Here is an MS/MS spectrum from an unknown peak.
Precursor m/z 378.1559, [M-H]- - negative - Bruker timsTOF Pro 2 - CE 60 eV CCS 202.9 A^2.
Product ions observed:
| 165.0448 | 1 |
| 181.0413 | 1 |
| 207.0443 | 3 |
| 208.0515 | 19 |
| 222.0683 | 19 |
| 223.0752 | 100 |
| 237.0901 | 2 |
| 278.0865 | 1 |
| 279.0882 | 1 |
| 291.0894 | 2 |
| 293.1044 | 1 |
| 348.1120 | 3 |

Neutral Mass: 379.1644
Precursor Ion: C20H20N5O3-
Fragments: 348.1120 C18H14N5O3-; 222.0683 C13H8N3O-; 208.0515 C12H6N3O-
Formula: C20H21N5O3
Rdbe: 13
Groups: amide, lactam, benzene ring, pyridine, piperazine, imidazole
Smiles: CCC1C(=O)NCCN1C(=O)c1cccc(-c2cnc3[nH]c(=O)n(C)c3c2)c1
